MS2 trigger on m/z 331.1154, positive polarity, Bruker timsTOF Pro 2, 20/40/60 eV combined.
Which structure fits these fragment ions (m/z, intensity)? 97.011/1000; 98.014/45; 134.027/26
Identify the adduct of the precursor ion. [M+H]+. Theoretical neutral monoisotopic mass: 330.1072. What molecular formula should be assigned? C14H22N2O3S2. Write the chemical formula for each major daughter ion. 97.011 C5H5S+. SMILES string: CC(C)N(Cc1cccs1)C(=O)CCN1CCCS1(=O)=O.
